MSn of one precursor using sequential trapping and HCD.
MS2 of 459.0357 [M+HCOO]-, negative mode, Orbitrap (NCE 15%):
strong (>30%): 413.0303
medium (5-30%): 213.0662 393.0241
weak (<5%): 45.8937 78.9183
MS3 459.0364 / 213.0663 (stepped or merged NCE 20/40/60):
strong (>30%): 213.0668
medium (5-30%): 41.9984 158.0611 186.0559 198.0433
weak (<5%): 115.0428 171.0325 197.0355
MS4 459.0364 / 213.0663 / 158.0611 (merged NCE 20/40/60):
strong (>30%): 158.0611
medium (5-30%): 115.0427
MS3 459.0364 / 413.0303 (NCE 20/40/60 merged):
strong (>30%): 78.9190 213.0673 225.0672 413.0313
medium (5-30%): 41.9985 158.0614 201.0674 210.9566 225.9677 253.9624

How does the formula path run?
C21H17BrFN2O4-, minus C9H8BrFO2 gives C12H9N2O2-, minus C2HNO gives C10H8NO-
C21H17BrFN2O4-, minus CH2O2 gives C20H15BrFN2O2-
Top-ranked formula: C20H16BrFN2O2
Structure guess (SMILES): Cn1cc(C(=O)NC2CC2c2ccc(Br)c(F)c2)c2ccccc2c1=O
